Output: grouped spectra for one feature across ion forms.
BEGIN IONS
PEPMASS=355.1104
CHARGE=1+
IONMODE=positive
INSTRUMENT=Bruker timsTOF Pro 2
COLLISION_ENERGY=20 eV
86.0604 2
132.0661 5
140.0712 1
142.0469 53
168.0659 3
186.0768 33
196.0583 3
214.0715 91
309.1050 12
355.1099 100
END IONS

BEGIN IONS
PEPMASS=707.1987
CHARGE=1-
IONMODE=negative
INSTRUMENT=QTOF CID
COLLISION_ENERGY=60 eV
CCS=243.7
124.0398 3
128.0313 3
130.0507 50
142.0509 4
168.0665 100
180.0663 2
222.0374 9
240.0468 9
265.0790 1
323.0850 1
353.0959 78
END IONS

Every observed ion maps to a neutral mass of 354.1031 from 355.1104 as [M+H]+, 354.1030 from 707.1987 as [2M-H]-.
1. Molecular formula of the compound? C16H16F2N2O5
2. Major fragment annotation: from the [M+H]+ precursor, 309.1050 C15H15F2N2O3+, 214.0715 C9H12NO5+, 196.0583 C10H8F2NO+, 142.0469 C7H6F2N+, 132.0661 C5H10NO3+
3. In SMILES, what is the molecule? O=C(O)C1CN(C(=O)C2CC(=O)N(c3cc(F)cc(F)c3)C2)CCO1
